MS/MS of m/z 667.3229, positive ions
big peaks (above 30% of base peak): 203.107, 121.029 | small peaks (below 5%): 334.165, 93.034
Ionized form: [2M+H]+
Neutral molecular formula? C18H23NO5
Fragmentation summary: 203.107 C13H15O2+; 121.029 C7H5O2+
Structural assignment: O=C(O)C1COCCN1C(=O)c1cccc(OC2CCCCC2)c1
Instrument: Bruker timsTOF Pro 2
Energy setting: 60 eV
Collision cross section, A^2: 257.5
